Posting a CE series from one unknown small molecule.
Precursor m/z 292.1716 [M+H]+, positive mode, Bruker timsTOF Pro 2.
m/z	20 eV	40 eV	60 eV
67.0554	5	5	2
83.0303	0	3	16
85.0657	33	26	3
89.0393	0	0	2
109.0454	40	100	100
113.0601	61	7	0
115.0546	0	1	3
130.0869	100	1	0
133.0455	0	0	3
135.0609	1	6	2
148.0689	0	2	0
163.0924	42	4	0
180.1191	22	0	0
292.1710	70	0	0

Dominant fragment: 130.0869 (C6H12NO2+) at low energy, 109.0454 (C7H6F+) at high energy.
Fragments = 180.1191 C11H15FN+, 163.0924 C11H12F+, 130.0869 C6H12NO2+, 113.0601 C6H9O2+, 109.0454 C7H6F+, 85.0657 C5H9O+
Formula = C17H22FNO2
Smiles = C1CCC1(Cc1cccc(F)c1)NC(=O)C1CCOCC1
